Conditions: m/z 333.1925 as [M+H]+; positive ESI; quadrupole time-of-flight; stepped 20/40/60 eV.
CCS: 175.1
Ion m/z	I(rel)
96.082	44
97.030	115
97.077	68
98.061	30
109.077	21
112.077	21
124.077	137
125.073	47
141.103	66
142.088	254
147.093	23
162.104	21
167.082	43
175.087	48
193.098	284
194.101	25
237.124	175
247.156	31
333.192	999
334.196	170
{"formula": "C17H24N4O3", "groups": "amide, lactam, imidazole", "smiles": "CCn1ccnc1C1OCCC1C(=O)N1CC(N2CCCC2=O)C1", "name": "1-{1-[(2R,3R)-2-(1-ethyl-1H-imidazol-2-yl)oxolane-3-carbonyl]azetidin-3-yl}pyrrolidin-2-one"}
